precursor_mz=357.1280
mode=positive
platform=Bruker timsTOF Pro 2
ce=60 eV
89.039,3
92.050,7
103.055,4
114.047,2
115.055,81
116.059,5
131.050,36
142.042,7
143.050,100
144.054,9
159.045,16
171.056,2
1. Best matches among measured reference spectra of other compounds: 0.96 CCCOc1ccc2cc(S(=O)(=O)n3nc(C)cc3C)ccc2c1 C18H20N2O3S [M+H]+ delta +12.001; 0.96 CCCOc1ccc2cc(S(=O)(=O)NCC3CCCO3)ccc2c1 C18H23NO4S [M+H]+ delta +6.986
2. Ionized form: [M+H]+
3. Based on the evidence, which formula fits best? C19H20N2O3S
4. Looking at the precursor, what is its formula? C19H21N2O3S+
5. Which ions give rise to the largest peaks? 143.050 C10H7O+; 142.042 C10H6O+; 115.055 C9H7+
6. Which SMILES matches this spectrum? CCCOc1ccc2cc(S(=O)(=O)NCc3ccccn3)ccc2c1
